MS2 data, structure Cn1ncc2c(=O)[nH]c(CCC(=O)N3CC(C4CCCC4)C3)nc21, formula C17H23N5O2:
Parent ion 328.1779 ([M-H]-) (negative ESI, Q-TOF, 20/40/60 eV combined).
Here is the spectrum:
strong (>30%): 175.063 203.058 328.179
medium (5-30%): 79.031 160.040
weak (<5%): 149.046
Collision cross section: 180.0
